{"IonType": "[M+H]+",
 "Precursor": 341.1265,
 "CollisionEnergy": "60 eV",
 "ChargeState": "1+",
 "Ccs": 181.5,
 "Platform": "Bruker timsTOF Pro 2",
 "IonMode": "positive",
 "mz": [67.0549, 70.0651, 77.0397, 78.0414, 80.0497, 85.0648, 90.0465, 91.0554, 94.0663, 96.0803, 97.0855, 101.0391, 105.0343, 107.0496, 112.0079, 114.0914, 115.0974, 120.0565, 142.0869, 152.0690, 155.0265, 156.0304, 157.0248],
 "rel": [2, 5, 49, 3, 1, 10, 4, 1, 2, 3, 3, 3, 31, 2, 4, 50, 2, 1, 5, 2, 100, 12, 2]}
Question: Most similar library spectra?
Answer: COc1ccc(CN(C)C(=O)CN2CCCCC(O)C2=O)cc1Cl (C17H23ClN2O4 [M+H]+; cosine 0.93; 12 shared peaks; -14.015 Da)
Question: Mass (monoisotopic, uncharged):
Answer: 340.1190
Question: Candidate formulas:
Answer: C16H21ClN2O4 (+0.7 ppm), C9H18ClF5N6 (-2.8 ppm), C14H26ClFN2S2 (-5.2 ppm), C17H16N4O4 (+6.1 ppm), C9H15F3N8O3 (-7.9 ppm); 70 CHNOPSFCl formulas within 10 ppm
Question: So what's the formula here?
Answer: C16H21ClN2O4
Question: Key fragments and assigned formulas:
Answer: 155.0265 C8H8ClO+; 142.0869 C7H12NO2+; 114.0914 C6H12NO+; 112.0079 C6H5Cl+; 105.0343 C7H5O+; 85.0648 C5H9O+; 77.0397 C6H5+; 70.0651 C4H8N+
Question: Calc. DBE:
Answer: 7
Question: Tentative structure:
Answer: COc1ccc(CNC(=O)CN2CCCCC(O)C2=O)cc1Cl
